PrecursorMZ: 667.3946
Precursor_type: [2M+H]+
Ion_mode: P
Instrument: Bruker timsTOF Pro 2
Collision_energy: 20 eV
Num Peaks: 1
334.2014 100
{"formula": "C19H27NO4", "rdbe": "7"}
